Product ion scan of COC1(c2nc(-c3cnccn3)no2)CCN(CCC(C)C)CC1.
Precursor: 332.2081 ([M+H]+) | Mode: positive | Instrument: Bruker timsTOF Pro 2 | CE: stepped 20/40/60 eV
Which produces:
(332.2090 1.00) [C17H26N5O2+];(184.1704 0.34) [C11H22NO+];(201.0780 0.19) [C10H9N4O+];(300.1824 0.18) [C16H22N5O+];(244.1202 0.18) [C12H14N5O+];(173.0828 0.09) [C9H9N4+];
(152.1441 0.05) [C10H18N+];(128.1075 0.04) [C7H14NO+];(146.0719 0.03) [C8H8N3+]
CCS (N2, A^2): 180.6
